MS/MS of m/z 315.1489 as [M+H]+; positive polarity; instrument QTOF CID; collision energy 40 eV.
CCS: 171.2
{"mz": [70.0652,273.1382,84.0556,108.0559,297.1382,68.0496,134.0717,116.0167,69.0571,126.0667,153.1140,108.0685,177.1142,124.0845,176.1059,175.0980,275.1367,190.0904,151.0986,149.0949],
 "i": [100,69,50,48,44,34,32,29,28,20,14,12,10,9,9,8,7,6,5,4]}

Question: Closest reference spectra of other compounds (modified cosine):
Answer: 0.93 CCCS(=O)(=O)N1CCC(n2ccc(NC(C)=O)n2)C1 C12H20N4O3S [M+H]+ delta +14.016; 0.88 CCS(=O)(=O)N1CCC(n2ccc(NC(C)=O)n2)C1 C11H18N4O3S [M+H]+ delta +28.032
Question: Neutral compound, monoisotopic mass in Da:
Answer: 314.1413
Question: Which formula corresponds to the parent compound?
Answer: C13H22N4O3S
Question: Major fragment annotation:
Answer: 297.1382 C13H21N4O2S+, 273.1382 C11H21N4O2S+, 108.0559 C5H6N3+, 84.0556 C3H6N3+, 70.0652 C4H8N+
Question: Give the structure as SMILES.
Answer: C1C(n2ccc(NC(C)=O)n2)CCN1S(=O)(=O)CCCC
